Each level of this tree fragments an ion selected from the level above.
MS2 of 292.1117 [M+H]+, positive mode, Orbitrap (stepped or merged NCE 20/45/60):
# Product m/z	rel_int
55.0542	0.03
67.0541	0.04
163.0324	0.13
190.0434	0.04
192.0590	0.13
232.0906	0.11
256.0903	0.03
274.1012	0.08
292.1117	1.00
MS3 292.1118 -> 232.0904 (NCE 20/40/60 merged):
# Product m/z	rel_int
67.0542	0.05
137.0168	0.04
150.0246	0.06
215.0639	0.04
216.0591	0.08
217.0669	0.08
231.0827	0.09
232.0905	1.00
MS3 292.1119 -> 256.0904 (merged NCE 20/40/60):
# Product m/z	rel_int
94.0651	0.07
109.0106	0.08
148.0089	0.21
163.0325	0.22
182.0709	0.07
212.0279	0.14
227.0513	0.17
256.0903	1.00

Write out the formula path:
C14H18N3O2S+ -(C2H4O2)-> C12H14N3S+
C14H18N3O2S+ -(H4O2)-> C14H14N3S+
Formula	C14H17N3O2S
Smiles	CCc1cc2c(N3CC(C)C(C(=O)O)C3)ncnc2s1
